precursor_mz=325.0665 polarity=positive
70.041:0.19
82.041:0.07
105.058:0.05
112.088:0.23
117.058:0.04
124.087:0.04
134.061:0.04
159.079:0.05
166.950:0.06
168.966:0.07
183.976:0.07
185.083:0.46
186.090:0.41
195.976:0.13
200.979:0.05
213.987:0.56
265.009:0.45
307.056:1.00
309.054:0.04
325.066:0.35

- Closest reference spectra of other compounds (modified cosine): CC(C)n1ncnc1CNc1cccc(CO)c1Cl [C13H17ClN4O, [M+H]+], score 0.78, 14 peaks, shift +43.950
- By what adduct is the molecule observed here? [M+H]+
- Molecular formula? C13H17BrN4O
- What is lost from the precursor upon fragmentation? H2O (water) to 307.056
- Structure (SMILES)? CC(C)n1ncnc1CNc1ccc(Br)c(CO)c1
- Instrument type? Bruker timsTOF Pro 2
- CE: stepped 20/40/60 eV
- CCS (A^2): 166.5
